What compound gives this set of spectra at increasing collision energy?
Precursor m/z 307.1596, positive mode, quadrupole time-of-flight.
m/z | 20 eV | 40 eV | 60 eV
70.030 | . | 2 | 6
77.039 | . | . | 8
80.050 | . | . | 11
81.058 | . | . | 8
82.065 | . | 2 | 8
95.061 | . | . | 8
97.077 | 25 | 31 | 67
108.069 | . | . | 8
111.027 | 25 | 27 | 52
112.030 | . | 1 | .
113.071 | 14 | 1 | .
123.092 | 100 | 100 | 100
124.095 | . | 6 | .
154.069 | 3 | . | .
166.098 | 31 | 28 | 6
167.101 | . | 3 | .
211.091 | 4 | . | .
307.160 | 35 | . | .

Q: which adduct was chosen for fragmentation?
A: [M+H]+
Q: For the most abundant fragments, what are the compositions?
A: 166.098 C8H12N3O+, 123.092 C7H11N2+, 113.071 C5H9N2O+, 111.027 C6H7S+, 97.077 C5H9N2+, 80.050 C5H6N+
Q: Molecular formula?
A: C15H22N4OS
Q: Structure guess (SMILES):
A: Cc1ccc(CN(C)C(=O)NC(C)c2cnn(C)c2C)s1
